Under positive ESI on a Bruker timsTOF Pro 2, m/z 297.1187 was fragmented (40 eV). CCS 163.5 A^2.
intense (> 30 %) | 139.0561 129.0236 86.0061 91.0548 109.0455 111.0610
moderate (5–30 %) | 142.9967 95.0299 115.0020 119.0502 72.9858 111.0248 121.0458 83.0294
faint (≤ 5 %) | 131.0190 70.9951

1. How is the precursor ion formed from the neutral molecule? [M+H]+
2. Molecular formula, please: C13H17FN4OS
3. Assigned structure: CC(C)Cn1nnnc1SCCOc1ccccc1F
4. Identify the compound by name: 5-{[2-(2-fluorophenoxy)ethyl]sulfanyl}-1-(2-methylpropyl)-1H-1,2,3,4-tetrazole
